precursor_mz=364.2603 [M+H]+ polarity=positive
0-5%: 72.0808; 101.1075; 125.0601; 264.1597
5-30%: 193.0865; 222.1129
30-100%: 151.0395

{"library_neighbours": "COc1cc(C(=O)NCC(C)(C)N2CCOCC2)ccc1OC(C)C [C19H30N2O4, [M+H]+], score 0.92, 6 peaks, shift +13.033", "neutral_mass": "363.2522", "candidate_formulas": "C17H34FN3O4 (-0.9 ppm), C20H33N3O3 (+2.3 ppm), C18H30FN7 (-4.5 ppm), C15H34ClN7O (+4.6 ppm), C15H31F2N7O (-7.7 ppm); 18 CHNOPSFCl formulas within 10 ppm", "formula": "C20H33N3O3", "groups": "amide, methoxy, tertiary amine, benzene ring, piperazine", "smiles": "C(NC(=O)c1ccc(OC)cc1OC(C)C)C(C)(C)N1CCN(C)CC1", "instrument": "Bruker timsTOF Pro 2", "collision_energy": "40 eV", "ccs": "193.3"}
